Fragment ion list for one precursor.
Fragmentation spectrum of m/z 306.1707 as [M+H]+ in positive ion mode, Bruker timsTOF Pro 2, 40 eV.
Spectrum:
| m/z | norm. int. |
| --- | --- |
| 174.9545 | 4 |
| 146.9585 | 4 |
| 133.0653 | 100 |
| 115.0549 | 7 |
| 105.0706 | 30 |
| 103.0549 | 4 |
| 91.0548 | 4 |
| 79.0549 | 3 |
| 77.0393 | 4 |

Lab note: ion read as [M+H]+, so M = 306.1707 - 1.0073 = 305.1634 Da.
18 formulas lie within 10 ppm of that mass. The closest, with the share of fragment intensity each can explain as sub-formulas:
C18H19N5 -2.0 ppm, 32%
C17H23NO4 +2.3 ppm, 95%
C15H20FN5O -5.8 ppm, 95%
C18H24FNS +6.8 ppm, 32%
C17H24ClN3 -8.0 ppm, 32%
Rather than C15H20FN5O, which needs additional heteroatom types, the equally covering C17H23NO4 is selected (+2.3 ppm, RDBE 7).
With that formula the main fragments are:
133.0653 C9H9O+, loss of C8H15NO3
115.0549 C9H7+, loss of C8H17NO4
105.0706 C8H9+, loss of C9H15NO4
103.0549 C8H7+, loss of C9H17NO4
91.0548 C7H7+, loss of C10H17NO4; benzyl/tropylium
77.0393 C6H5+, loss of C11H19NO4; phenyl
Observed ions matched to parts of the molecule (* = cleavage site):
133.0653 *C(=O)c1ccccc1CC
105.0706 *c1ccccc1CC
103.0549 *c1ccccc1CC
91.0548 *Cc1ccccc1*
The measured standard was 1-(2-ethylbenzoyl)-3-(methoxymethyl)piperidine-3-carboxylic acid (C17H23NO4), SMILES CCc1ccccc1C(=O)N1CCCC(COC)(C(=O)O)C1.
Because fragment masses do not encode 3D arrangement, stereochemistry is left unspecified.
